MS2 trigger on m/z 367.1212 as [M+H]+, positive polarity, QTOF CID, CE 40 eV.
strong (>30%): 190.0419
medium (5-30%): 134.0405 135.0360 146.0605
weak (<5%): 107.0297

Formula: C19H15FN4O3
Smiles: COC(=O)c1ccc2c(c1)CCN2C(=O)c1cnn(-c2ccc(F)cc2)n1
